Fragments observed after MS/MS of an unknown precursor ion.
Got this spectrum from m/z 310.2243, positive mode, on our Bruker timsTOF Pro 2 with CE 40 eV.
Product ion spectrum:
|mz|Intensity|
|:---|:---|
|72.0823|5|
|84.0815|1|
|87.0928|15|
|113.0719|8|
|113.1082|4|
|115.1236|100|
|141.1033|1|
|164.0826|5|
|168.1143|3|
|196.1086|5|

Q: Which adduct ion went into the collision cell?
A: [M+H]+
Q: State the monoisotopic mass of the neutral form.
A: 309.2165
Q: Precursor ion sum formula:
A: C15H28N5O2+
Q: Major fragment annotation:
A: 196.1086 C9H14N3O2+; 164.0826 C8H10N3O+; 115.1236 C6H15N2+; 113.0719 C5H9N2O+; 87.0928 C4H11N2+
Q: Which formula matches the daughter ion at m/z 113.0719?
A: C5H9N2O+
Q: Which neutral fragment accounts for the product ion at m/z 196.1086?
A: C6H14N2
Q: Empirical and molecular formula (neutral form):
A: C15H27N5O2
Q: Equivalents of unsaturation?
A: 5
Q: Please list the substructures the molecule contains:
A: methoxy; tertiary amine; urea; pyrazole
Q: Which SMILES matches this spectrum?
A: Cc1c(NC(=O)N2CCCN(C)CC2)c(C)nn1CCOC
